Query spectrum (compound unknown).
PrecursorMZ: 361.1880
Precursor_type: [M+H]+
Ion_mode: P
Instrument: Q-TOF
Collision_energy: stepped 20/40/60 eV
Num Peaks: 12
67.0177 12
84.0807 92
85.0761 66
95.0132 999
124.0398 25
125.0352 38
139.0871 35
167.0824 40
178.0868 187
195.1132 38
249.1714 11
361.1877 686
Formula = C18H24N4O4
Smiles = CCCc1noc(CCC(=O)NC2CCN(C(=O)c3ccoc3)CC2)n1
